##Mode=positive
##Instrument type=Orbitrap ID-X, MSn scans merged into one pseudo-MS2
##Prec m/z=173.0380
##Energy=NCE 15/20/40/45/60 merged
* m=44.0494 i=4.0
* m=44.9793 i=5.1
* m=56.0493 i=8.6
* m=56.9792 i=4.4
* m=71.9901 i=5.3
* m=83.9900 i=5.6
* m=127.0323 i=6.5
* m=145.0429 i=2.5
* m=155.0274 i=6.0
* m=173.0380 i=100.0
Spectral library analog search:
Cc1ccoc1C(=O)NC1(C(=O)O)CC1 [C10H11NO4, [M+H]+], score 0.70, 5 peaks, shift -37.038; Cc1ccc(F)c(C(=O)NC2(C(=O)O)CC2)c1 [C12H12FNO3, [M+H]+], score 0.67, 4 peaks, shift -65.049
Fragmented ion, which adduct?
[M+H]+
What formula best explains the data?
C6H8N2O2S
Q: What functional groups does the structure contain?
carboxylic acid, thiazole
Predicted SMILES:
n1c(C(=O)O)csc1NCC
